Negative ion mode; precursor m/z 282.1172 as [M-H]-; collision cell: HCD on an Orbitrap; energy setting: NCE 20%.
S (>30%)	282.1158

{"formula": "C14H21NO3S", "rdbe": "5", "smiles": "CC(C)Cc1ccc(C(C)C(=O)NS(C)(=O)=O)cc1", "name": "reparixin"}
